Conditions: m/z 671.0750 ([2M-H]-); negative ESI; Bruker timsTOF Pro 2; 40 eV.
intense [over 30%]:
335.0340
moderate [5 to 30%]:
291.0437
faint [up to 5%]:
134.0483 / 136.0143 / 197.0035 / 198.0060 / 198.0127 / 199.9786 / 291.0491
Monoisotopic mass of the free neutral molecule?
336.0416
PRECURSOR_FORMULA:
C28H23N4O12S2-
Elemental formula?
C14H12N2O6S
Compute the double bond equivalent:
10
Functional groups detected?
carboxylic acid, amide, phenol, aniline nitrogen, sulfonamide, benzene ring
Deduced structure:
NC(=O)c1ccccc1NS(=O)(=O)c1ccc(O)c(C(=O)O)c1
